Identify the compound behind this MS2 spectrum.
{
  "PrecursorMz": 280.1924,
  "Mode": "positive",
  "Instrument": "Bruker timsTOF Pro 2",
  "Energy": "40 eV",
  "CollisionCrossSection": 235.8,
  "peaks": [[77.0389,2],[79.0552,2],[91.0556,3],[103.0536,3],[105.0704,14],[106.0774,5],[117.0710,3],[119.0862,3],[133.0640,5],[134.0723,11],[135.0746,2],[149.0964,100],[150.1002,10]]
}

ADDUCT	[M+H]+
NEUTRAL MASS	279.1834
PRECURSOR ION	C16H26NO3+
FRAGMENTS	149.0964 C10H13O+; 134.0723 C9H10O+; 133.0640 C9H9O+; 117.0710 C9H9+; 105.0704 C8H9+
DIAGNOSTIC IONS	91.0556 = benzyl/tropylium
FORMULA	C16H25NO3
RDBE	5
GROUPS	alcohol; methoxy; secondary amine; benzene ring
SMILES	COc1c(C)cc(CNCC2(O)CCOCC2)cc1C
